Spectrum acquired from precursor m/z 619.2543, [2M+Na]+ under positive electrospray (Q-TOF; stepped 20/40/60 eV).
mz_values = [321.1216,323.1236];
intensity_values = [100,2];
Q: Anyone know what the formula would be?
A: C17H18N2O3
